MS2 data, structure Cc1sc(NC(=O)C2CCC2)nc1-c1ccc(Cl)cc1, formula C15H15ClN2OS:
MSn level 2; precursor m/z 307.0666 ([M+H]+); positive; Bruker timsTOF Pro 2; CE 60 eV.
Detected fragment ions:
major, 30-100%: 147.027 148.035 | moderate, 5-30%: 149.017 [C7H5N2S+] 157.077 163.046 189.049 [C10H9N2S+] 190.057 [C10H10N2S+] 225.025 [C10H10ClN2S+]
Collision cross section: 175.6
